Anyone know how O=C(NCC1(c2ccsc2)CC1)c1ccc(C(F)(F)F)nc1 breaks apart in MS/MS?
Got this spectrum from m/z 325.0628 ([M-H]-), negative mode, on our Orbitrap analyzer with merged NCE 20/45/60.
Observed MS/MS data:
68.995 / 12 (CF3-), 76.019 / 6 (C5H2N-), 146.022 / 100 (C6H3F3N-), 163.009 / 2 (C8H5NOS-), 178.032 / 11 (C9H8NOS-), 190.011 / 4, 325.062 / 73 (C15H12F3N2OS-)
